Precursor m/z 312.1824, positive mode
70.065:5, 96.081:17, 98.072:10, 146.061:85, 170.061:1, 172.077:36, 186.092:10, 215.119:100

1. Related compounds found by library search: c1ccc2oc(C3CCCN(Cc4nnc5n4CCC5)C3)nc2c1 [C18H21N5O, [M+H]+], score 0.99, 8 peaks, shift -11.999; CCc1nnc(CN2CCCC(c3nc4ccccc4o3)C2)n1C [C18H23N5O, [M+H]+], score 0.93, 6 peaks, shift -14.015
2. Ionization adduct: [M+H]+
3. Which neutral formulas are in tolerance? C14H30FNOS2 (-0.5 ppm), C9H23ClFN9 (+0.7 ppm), C17H21N5O (+1.6 ppm), C13H27ClFN3O2 (-7.9 ppm); 20 CHNOPSFCl formulas within 10 ppm
4. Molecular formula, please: C17H21N5O
5. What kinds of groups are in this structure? tertiary amine; benzene ring; piperidine
6. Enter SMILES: C1(c2nc3ccccc3o2)CCCN(Cc2nnc(C)n2C)C1
7. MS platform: Bruker timsTOF Pro 2
8. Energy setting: 40 eV
9. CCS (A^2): 172.9
